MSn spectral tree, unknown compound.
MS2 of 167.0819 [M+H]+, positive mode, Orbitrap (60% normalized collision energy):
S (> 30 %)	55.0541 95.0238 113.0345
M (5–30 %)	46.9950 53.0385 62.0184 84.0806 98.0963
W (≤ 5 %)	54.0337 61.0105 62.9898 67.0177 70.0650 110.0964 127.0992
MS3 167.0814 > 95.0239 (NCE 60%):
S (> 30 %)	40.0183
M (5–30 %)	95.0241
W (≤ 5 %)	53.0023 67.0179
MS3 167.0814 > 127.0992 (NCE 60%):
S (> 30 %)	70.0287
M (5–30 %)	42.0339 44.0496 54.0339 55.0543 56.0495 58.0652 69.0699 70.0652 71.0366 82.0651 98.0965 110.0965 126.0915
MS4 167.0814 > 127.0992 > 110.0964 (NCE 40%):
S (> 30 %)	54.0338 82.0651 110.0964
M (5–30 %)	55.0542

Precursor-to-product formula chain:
C8H11N2O2+ -(C4H8O)-> C4H3N2O+
Molecular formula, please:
C8H10N2O2
Suggested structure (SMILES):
O=C(O)c1ccnn1CC1CC1
Name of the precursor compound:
1-(cyclopropylmethyl)-1H-pyrazole-5-carboxylic acid
